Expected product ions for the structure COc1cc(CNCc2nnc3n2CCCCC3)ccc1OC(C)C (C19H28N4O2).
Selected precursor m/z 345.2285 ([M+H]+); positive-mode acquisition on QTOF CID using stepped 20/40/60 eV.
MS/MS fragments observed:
Large (>30%): m/z 137.0604 [C8H9O2+]
Medium (5-30%): m/z 138.1032 [C7H12N3+] 345.2286 [C19H29N4O2+] 179.1073 [C11H15O2+] 122.0366 94.0414 [C4H4N3+]
Small (<5%): m/z 96.0558 [C4H6N3+] 83.0479
CCS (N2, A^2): 178.8
